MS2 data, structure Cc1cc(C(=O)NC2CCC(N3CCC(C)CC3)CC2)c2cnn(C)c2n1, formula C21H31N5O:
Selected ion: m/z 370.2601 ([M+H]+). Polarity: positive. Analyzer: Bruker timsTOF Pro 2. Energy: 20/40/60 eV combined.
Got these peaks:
370.2616 100 C21H32N5O+
191.0933 32 C9H11N4O+
271.1562 27 C15H19N4O+
146.0719 20 C8H8N3+
174.0668 17 C9H8N3O+
100.1127 13 C6H14N+
148.0876 7 C8H10N3+
81.0705 6 C6H9+
